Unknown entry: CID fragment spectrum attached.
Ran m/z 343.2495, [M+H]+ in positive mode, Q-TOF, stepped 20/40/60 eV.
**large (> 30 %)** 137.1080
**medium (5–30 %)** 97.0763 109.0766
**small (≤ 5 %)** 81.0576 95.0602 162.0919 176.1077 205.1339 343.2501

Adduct [M+H]+ -> M = 343.2495 - 1.0073 = 342.2422 Da
Taking C20H30N4O from the 15 candidates at 10 ppm (+0.8 ppm error, RDBE 8).
Major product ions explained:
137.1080 C8H13N2+, loss of C12H18N2O
109.0766 C6H9N2+, loss of C14H22N2O
97.0763 C5H9N2+, loss of C15H22N2O
95.0602 C5H7N2+, loss of C15H24N2O
For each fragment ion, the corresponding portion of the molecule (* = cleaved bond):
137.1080 *Cc1cn(C)nc1C(C)C
97.0763 *NC1CCN(*)CC1
95.0602 *Cc1cn(C)nc1*
Confirmed: COc1cccc(N2CCC(NCc3cn(C)nc3C(C)C)CC2)c1 (C20H30N4O).
